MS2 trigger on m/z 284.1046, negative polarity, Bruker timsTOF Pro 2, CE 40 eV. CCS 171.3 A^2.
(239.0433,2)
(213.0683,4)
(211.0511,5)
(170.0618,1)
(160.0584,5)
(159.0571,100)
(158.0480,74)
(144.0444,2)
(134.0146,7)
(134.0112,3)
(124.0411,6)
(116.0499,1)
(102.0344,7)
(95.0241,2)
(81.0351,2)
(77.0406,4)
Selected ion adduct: [M-H]-
Formula: C15H15N3O3
Fragmentation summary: 213.0683 C12H9N2O2-, 211.0511 C12H7N2O2-, 159.0571 C9H7N2O-, 158.0480 C9H6N2O-, 124.0411 C6H6NO2-, 77.0406 C6H5-
Structure, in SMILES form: NC(=O)C1CCC1C(=O)Nc1cc(-c2ccccc2)on1
Structure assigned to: N1-(5-phenyl-1,2-oxazol-3-yl)cyclobutane-1,2-dicarboxamide
